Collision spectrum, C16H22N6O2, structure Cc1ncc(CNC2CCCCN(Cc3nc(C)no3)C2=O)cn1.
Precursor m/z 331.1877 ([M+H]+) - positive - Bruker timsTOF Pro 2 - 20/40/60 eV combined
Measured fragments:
Mass|Abund
109.0768|100.0
331.1879|88.5
180.1138|56.5
107.0614|49.2
80.0498|47.2
96.0815|40.6
223.1195|23.0
190.1344|15.7
98.0973|14.5
161.1079|11.8
84.0811|8.2
111.0924|7.9
68.0499|7.2
220.1200|5.1
136.0871|4.3
303.1924|4.0
95.0609|4.0
134.0970|3.9
159.0931|3.5
225.1348|3.2
CCS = 171.1
